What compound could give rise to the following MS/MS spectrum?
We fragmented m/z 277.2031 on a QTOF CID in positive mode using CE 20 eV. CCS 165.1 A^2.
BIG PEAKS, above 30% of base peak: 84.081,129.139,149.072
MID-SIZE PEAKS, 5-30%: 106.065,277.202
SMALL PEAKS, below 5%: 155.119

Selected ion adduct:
[M+H]+
Exact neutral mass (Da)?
276.1950
Formula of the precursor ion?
C15H25N4O+
List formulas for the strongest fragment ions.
149.072 C8H9N2O+, 129.139 C7H17N2+, 106.065 C7H8N+, 84.081 C5H10N+
m/z 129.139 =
C7H17N2+
Identify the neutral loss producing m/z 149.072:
C7H16N2
Are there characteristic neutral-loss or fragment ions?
84.081 = tetrahydropyridinium (piperidine type)
Deduce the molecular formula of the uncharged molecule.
C15H24N4O
Note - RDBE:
6
Groups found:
tertiary amine; urea; pyridine; piperidine
Best-matching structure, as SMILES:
C1CC(N(C)C)CN(C(=O)NC(C)c2ccccn2)C1
